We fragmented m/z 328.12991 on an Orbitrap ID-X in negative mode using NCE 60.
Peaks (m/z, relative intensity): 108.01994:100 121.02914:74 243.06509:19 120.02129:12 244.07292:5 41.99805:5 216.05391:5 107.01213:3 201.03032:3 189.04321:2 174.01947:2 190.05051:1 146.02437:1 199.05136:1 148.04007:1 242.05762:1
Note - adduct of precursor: [M-H]-. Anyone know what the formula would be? C17H19N3O4. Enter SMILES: COC(=O)c1ccc(C(=O)Nc2cnn(C3CCOCC3)c2)cc1.
